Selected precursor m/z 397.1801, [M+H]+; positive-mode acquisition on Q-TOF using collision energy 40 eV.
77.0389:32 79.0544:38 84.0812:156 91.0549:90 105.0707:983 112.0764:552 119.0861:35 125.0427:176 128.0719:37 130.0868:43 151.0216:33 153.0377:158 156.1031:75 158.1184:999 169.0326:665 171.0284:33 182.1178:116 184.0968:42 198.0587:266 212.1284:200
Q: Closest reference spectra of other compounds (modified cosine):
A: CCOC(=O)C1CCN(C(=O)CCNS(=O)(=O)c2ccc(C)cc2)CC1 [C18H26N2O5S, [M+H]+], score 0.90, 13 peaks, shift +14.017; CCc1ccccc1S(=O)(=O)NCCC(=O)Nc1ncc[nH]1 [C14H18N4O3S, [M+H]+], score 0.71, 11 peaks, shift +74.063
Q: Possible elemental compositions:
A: C10H28ClF2N8O2P (-0.3 ppm), C19H28N2O5S (+2.3 ppm), C19H25FN2O6 (+8.0 ppm); 109 CHNOPSFCl formulas within 10 ppm
Q: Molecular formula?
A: C19H28N2O5S
Q: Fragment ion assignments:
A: 169.0326 C8H9O2S+; 158.1184 C8H16NO2+; 105.0707 C8H9+
Q: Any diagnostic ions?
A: 84.0812 = tetrahydropyridinium (piperidine type)
Q: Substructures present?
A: ester, amide, sulfonamide, benzene ring, piperidine
Q: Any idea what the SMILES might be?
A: C(=O)(OCC)C1CCN(C(=O)CCNS(=O)(=O)c2cc(C)ccc2C)CC1
